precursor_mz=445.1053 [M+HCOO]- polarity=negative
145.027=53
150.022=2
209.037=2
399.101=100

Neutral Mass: 400.1068
Candidate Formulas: C16H13F5N6O (0.0 ppm), C18H19F3N2O3S (+0.6 ppm), C18H16F4N2O4 (+6.2 ppm), C17H22Cl2F4N2 (-6.3 ppm), C16H23ClF2O7 (-7.3 ppm); 198 CHNOPSFCl formulas within 10 ppm
Formula: C18H19F3N2O3S
Precursor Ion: C19H20F3N2O5S-
Fragments: 399.101 C18H18F3N2O3S-, 145.027 C7H4F3-
Groups: aniline nitrogen; sulfonamide; benzene ring; morpholine; trifluoromethyl
Smiles: c1(NCc2ccccc2C(F)(F)F)cccc(S(=O)(=O)N2CCOCC2)c1
Instrument: Bruker timsTOF Pro 2
Collision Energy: stepped 20/40/60 eV
Ccs: 193.2
